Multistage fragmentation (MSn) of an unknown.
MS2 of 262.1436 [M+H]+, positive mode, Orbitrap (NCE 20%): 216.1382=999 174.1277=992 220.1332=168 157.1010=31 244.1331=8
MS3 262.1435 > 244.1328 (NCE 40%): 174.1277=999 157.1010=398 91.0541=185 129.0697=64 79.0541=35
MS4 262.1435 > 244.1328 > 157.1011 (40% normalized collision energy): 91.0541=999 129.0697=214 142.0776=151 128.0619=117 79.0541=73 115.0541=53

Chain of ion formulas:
C15H20NO3+ -(H2O)-> C15H18NO2+ -(C3H5NO2)-> C12H13+
Candidate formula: C15H19NO3
Translate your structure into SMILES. CC(=O)NC1(C(=O)O)CCC(c2ccccc2)CC1
